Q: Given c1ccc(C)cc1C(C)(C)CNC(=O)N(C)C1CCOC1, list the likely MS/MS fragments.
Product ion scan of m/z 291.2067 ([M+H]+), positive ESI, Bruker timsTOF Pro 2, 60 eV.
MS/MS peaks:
74.061   19 C3H8NO+, 77.039   25 C6H5+, 79.055   25 C6H7+, 84.082   15 C5H10N+, 91.055   9 C7H7+, 103.055   18, 105.070   100
